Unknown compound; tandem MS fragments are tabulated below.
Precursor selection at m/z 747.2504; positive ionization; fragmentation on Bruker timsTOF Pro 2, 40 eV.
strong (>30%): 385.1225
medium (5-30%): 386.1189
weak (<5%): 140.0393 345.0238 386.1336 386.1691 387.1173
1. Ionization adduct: [2M+Na]+
2. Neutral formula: C18H22N2O4S
3. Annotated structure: CCOc1ccc(CN(C)C(=O)c2cccc(S(=O)(=O)NC)c2)cc1
